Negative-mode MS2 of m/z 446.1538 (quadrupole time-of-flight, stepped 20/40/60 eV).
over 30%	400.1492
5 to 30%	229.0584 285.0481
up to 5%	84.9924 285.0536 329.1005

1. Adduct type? [M+HCOO]-
2. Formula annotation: C18H22F3N3O4
3. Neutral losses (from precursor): CH2O2 (formic acid from the adduct) to 400.1492
4. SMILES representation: c1cc(OC(F)(F)F)cc(N2CCC(NC(=O)N(CC)C3CCOC3)C2=O)c1
